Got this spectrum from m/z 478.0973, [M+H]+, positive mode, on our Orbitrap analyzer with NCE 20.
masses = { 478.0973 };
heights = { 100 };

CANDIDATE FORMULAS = C12H25Cl2N9O3S2 (+0.3 ppm), C16H21FN5O7PS (+3.5 ppm), C21H15F4N5O2S (+3.7 ppm); 205 CHNOPSFCl formulas within 5 ppm
FORMULA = C21H15F4N5O2S
RDBE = 15
